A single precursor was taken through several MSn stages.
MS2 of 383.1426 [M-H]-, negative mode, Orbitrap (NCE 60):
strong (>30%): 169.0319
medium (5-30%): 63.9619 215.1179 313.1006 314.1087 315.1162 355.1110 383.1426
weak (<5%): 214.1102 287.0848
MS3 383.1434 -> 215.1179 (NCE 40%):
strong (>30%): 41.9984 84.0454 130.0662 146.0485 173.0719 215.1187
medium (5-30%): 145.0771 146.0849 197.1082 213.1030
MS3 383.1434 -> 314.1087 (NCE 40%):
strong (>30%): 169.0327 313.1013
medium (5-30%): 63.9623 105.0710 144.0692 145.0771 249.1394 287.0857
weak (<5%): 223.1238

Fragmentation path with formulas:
C21H23N2O3S- -(C8H8O2S)-> C13H15N2O-
C21H23N2O3S- -(C4H5O)-> C17H18N2O2S-
1. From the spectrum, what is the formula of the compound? C21H24N2O3S
2. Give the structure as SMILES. Cc1ccc(S(=O)(=O)Nc2ccc3c(c2)CCCN3C(=O)C2CC2)cc1C
